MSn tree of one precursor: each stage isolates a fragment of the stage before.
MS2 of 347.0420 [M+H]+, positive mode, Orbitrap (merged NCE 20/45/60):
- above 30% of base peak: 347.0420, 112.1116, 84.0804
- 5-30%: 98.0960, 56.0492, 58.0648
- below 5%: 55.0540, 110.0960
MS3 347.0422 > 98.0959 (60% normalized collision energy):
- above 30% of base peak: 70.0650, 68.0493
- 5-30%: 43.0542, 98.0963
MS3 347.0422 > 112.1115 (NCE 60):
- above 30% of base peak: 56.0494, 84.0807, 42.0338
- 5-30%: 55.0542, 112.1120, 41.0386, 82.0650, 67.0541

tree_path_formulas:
C13H20BrN2O2S+ -(C7H8BrNO2S)-> C6H12N+
C13H20BrN2O2S+ -(C6H6BrNO2S)-> C7H14N+
1. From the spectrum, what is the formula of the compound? C13H19BrN2O2S
2. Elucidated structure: CCN1CCCC1CNS(=O)(=O)c1ccc(Br)cc1
